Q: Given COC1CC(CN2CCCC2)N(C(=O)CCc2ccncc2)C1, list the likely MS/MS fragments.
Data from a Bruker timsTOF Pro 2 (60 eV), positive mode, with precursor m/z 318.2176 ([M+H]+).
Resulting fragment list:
tall (> 30 %):
82.0657, 106.0657
medium (5–30 %):
77.0392, 78.0347, 79.0550, 80.0501, 114.0919, 134.0606
short (≤ 5 %):
67.0422, 84.0444, 118.0655, 247.1448
